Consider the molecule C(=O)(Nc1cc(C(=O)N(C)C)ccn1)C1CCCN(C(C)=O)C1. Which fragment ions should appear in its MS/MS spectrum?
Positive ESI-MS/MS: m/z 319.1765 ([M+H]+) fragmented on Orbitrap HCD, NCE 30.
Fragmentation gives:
high, >30% | 112.0757, 154.0863, 166.0976, 126.0913
mid, 5-30% | 84.0808, 319.1765
low, <5% | 277.1662, 259.1556
